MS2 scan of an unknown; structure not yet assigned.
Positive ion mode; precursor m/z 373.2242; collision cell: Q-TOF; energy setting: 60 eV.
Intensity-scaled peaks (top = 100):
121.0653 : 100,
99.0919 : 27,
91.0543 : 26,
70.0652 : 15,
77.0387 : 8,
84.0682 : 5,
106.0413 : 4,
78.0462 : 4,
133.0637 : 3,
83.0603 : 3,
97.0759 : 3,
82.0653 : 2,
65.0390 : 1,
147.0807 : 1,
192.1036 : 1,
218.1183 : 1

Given [M+H]+, one obtains M = 373.2242 - 1.0073 = 372.2169 Da.
Mass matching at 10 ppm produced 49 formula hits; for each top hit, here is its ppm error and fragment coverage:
C13H28N10OS +0.3 ppm, 100%
C17H29FN4O4 -1.0 ppm, 100%
C20H28N4O3 +2.1 ppm, 100%
C15H29ClN8O +4.4 ppm, 100%
Equal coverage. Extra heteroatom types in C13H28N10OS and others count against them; C20H28N4O3 stands (+2.1 ppm, RDBE 9).
Taking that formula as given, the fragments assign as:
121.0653 C8H9O+, loss of C12H20N4O2
106.0413 C5H4N3+, loss of C15H25NO3
99.0919 C5H11N2+, loss of C15H18N2O3
91.0543 C7H7+, loss of C13H22N4O3; benzyl/tropylium
84.0682 C4H8N2+, loss of C16H21N2O3
77.0387 C6H5+, loss of C14H24N4O3; phenyl
70.0652 C4H8N+, loss of C16H21N3O3
Proposed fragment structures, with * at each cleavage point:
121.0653 *Cc1cccc(OC)c1
99.0919 *CN1CCN(*)CC1
91.0543 *Cc1cccc(*)c1
84.0682 *N1CCN(*)CC1
In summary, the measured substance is COc1cccc(CC(=O)N2CCN(Cc3noc(CC(C)C)n3)CC2)c1, of composition C20H28N4O3.
